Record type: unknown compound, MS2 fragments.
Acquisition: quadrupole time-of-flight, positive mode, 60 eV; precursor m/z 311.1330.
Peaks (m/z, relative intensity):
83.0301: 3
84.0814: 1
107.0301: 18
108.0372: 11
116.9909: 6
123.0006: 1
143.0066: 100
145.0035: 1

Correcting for [M+H]+, the parent compound comes out at 311.1330 - 1.0073 = 310.1257 Da.
Taking C16H20ClFN2O from the 37 candidates at 10 ppm (+2.9 ppm error, RDBE 7).
Sub-formulas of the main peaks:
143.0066 C7H5ClF+, loss of C9H16N2O
108.0372 C7H5F+, loss of C9H16ClN2O
107.0301 C7H4F+, loss of C9H17ClN2O
Bond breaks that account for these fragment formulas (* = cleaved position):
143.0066 *Cc1cc(F)ccc1Cl
108.0372 *Cc1cc(F)ccc1*
107.0301 *Cc1cc(F)ccc1*
Note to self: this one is O=C1CC(C2CCCCN2Cc2cc(F)ccc2Cl)CN1, C16H20ClFN2O.
